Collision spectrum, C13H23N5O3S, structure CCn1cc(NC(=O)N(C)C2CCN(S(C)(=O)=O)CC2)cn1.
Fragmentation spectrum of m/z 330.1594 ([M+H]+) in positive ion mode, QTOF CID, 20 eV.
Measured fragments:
# mass,Int.,annotation
138.067,62.2,C6H8N3O+
141.103,9.2,C7H13N2O+
160.043,5.3,C6H10NO2S+
162.059,31.5,C6H12NO2S+
193.101,84.9,C7H17N2O2S+
195.097,4.9,
219.080,10.5,C8H15N2O3S+
330.160,100.0,C13H24N5O3S+
Collision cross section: 175.6
